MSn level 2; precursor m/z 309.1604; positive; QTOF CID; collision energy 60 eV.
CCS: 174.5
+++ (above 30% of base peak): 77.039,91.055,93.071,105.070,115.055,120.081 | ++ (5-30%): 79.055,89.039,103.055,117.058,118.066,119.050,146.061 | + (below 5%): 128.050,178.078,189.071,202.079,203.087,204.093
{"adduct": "[M+H]+", "formula": "C19H20N2O2", "groups": "methoxy, urea, benzene ring, alkyne", "smiles": "COCc1ccccc1CNC(=O)NCC#Cc1ccccc1", "name": "3-{[2-(methoxymethyl)phenyl]methyl}-1-(3-phenylprop-2-yn-1-yl)urea"}
